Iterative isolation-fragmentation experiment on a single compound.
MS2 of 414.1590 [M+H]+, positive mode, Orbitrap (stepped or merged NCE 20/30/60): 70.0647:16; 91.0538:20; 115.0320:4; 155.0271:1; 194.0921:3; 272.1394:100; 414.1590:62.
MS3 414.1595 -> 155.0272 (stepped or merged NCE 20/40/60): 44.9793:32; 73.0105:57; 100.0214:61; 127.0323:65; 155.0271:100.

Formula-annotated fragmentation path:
C20H24N5O3S+ -(C14H17N3O2)-> C6H7N2OS+
Elemental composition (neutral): C20H23N5O3S
Structure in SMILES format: Cc1csc(NC(=O)CN2CCC3(CC2)NC(=O)N(Cc2ccccc2)C3=O)n1
